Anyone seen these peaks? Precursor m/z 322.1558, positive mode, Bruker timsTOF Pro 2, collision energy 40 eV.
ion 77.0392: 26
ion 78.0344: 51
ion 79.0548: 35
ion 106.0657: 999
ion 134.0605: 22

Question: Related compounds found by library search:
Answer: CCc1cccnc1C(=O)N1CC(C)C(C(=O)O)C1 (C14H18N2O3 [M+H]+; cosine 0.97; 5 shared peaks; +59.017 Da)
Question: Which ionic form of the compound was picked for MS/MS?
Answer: [M+H]+
Question: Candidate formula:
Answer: C19H19N3O2
Question: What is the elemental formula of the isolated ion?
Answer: C19H20N3O2+
Question: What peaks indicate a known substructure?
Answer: 77.0392 = phenyl
Question: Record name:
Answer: 3-[4-(3-ethylpyridine-2-carbonyl)morpholin-2-yl]benzonitrile
Question: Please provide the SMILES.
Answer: CCc1cccnc1C(=O)N1CCOC(c2cccc(C#N)c2)C1
